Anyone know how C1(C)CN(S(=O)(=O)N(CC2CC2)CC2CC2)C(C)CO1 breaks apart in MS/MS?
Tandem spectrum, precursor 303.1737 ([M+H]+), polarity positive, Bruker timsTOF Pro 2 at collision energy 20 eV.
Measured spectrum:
70.066 11
84.081 9
98.097 11
112.076 100
114.092 29
116.108 8
128.108 9
134.028 49
178.054 41
195.080 45
249.127 22
303.174 29
CCS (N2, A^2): 163.7
